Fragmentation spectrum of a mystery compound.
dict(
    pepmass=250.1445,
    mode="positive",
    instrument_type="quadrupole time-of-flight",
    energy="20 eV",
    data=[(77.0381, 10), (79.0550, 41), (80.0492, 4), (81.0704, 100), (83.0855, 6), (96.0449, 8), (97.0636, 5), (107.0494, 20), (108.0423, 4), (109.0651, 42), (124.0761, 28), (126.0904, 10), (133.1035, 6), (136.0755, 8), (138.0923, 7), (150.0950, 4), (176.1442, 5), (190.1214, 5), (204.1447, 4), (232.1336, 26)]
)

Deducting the [M+H]+ adduct from the precursor gives 250.1445 - 1.0073 = 249.1372 Da.
The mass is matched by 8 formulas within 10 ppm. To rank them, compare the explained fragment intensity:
C14H19NO3 +2.9 ppm, 94%
C7H16FN7O2 +9.1 ppm, 88%
C8H20N5O2P +7.1 ppm, 86%
The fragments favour C14H19NO3 (+2.9 ppm; RDBE 6).
Given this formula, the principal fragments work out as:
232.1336 C14H18NO2+, loss of water (H2O)
124.0761 C7H10NO+, loss of C7H10O2
109.0651 C7H9O+, loss of C7H11NO2
107.0494 C7H7O+, loss of C7H13NO2
81.0704 C6H9+, loss of C8H11NO3
79.0550 C6H7+, loss of C8H13NO3
77.0381 C6H5+, loss of C8H15NO3
Rough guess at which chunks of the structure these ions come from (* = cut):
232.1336 *C(=O)C1CC1C1CC1NC(=O)C1(C)CC(=C)C1
124.0761 *NC(=O)C1(C)CC(=C)C1
109.0651 *C(=O)C1(C)CC(=C)C1
107.0494 *C(=O)C1(C)CC(=C)C1
Note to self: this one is C=C1CC(C)(C(=O)NC2CC2C2CC2C(=O)O)C1, C14H19NO3.
